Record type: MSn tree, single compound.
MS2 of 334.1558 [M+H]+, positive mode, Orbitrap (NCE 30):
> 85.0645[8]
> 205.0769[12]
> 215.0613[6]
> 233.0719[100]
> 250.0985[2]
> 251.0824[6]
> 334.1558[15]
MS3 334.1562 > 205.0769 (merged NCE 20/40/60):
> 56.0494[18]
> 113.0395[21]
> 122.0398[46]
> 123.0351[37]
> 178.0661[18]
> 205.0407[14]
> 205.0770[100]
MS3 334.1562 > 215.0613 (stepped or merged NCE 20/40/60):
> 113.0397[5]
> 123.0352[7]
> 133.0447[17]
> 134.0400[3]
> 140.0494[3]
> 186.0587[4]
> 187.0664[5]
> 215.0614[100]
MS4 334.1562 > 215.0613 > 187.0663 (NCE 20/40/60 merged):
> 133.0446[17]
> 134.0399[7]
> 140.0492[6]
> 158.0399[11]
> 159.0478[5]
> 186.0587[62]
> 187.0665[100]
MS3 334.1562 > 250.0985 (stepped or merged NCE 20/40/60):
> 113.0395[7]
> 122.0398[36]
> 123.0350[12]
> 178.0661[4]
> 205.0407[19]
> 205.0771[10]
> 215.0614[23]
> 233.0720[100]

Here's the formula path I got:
C17H21FN3O3+ -(C6H11NO2)-> C11H10FN2O+
C17H21FN3O3+ -(C5H13NO2)-> C12H8FN2O+ -(CO)-> C11H8FN2+
C17H21FN3O3+ -(C5H8O)-> C12H13FN3O2+
{"formula": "C17H20FN3O3", "smiles": "CCOc1cn(-c2ccc(F)cc2)nc1C(=O)NCC1CCCO1"}
